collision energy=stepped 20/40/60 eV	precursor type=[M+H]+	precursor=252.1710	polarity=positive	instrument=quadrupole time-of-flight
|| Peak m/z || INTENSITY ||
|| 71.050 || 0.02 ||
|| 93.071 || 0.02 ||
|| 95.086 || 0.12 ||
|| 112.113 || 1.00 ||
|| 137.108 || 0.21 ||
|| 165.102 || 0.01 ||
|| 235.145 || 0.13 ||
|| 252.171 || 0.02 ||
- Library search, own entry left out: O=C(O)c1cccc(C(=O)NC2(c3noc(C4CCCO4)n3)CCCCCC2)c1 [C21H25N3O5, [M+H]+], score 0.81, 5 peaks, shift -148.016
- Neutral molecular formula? C13H21N3O2
- Assign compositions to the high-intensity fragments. 235.145 C13H19N2O2+, 137.108 C8H13N2+, 112.113 C7H14N+
- SMILES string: NC1(c2noc(C3CCCO3)n2)CCCCCC1
